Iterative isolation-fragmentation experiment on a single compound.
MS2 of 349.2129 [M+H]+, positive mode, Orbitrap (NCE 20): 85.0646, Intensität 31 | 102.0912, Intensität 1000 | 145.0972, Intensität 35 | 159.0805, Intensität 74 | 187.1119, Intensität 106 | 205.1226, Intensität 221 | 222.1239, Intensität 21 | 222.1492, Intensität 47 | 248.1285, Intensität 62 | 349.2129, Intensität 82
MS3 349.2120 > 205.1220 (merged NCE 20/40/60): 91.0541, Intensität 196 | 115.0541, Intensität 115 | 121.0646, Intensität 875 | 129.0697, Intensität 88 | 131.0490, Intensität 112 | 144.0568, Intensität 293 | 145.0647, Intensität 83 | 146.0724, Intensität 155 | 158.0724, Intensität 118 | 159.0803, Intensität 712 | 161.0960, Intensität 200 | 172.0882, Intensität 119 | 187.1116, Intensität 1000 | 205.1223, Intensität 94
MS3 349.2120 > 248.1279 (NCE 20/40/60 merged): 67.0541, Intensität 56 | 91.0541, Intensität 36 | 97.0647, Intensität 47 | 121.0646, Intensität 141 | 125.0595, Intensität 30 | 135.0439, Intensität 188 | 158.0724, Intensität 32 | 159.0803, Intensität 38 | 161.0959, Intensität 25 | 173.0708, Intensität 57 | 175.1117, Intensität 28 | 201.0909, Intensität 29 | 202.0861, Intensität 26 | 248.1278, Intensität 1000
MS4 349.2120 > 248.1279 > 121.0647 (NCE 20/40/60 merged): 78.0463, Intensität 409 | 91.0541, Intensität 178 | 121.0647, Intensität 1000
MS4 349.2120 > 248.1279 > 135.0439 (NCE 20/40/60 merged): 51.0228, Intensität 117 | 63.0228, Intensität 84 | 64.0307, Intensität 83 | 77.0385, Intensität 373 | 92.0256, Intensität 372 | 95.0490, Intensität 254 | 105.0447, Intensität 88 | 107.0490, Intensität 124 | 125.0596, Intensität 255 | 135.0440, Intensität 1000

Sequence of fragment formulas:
C19H29N2O4+ -(C6H12N2O2)-> C13H17O2+
C19H29N2O4+ -(C5H11NO)-> C14H18NO3+ -(C6H9NO2)-> C8H9O+
Formula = C19H28N2O4
Smiles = COc1ccc(C2(CNC(=O)NC3CCOCC3)CCOCC2)cc1
